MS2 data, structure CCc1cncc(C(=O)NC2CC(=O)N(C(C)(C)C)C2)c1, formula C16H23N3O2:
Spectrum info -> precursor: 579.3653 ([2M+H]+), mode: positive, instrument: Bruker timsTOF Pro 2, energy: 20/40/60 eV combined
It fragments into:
Intense, above 30% of base peak: 234.124 [C12H16N3O2+], 290.188 [C16H24N3O2+]. Moderate, 5-30%: 84.045 [C4H6NO+], 140.108 [C8H14NO+], 151.087 [C8H11N2O+].
CCS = 241.1
